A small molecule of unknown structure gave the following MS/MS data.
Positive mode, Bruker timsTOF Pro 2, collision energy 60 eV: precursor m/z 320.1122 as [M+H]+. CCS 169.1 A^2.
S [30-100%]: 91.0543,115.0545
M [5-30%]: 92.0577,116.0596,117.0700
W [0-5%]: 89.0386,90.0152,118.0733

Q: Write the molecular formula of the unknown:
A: C15H12F3N5
Q: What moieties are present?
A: aniline nitrogen; benzene ring; pyrimidine; trifluoromethyl
Q: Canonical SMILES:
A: FC(F)(F)c1cc(NCC2Cc3ccccc32)n2ncnc2n1
